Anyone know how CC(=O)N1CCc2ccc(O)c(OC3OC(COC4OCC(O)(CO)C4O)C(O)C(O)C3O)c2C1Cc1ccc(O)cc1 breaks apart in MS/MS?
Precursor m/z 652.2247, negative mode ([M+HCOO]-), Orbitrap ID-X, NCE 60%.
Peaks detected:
135.045 / 0.049 <C8H7O2->
147.045 / 0.022 <C9H7O2->
162.056 / 1.000 <C9H8NO2->
177.043 / 0.033
205.074 / 0.110 <C11H11NO3->
206.082 / 0.138 <C11H12NO3->
241.086 / 0.136 <C15H13O3->
312.122 / 0.520
